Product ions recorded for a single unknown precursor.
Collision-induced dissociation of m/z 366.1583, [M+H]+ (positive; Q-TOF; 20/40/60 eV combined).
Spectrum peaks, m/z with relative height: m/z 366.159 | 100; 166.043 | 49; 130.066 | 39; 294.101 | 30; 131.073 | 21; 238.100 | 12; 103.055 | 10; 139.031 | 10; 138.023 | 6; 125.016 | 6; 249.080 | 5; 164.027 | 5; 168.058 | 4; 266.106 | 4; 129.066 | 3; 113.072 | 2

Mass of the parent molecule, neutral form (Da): 365.1506
Report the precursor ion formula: C18H25ClN3O3+
What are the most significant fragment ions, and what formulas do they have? 294.101 C14H17ClN3O2+; 166.043 C9H9ClN+; 130.066 C9H8N+
Which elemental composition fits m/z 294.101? C14H17ClN3O2+
Loss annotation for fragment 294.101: C4H8O
What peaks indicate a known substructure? 125.016 = chlorobenzyl
Based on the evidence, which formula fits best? C18H24ClN3O3
Number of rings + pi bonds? 8
Structural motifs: amide; lactam; tertiary amine; benzene ring; piperazine; morpholine; aryl chloride
Structure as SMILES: CC1(C)COC(c2ccccc2Cl)CN1CC(=O)N1CCNC(=O)C1
